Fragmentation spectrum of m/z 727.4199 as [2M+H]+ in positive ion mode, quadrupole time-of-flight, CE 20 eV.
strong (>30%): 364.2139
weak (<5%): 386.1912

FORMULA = C21H25N5O
RDBE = 12
